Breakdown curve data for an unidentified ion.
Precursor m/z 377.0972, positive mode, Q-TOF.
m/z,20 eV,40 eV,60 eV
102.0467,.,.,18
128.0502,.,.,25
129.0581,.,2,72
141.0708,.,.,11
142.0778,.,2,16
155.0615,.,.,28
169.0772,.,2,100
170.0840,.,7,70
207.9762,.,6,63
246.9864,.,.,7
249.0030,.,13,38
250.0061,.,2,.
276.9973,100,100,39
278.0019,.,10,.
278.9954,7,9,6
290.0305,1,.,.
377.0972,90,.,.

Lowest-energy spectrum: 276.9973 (C12H10BrN2O+) on top. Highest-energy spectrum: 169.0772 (C11H9N2+) on top.
Adduct: [M+H]+
Fragments: 276.9973 C12H10BrN2O+; 249.0030 C11H10BrN2+; 170.0840 C11H10N2+; 169.0772 C11H9N2+; 155.0615 C10H7N2+; 129.0581 C9H7N+; 128.0502 C9H6N+
Formula: C17H21BrN4O
Smiles: Cc1nn(-c2ccc(C(=O)N3CCC(CN)C3)cc2)c(C)c1Br
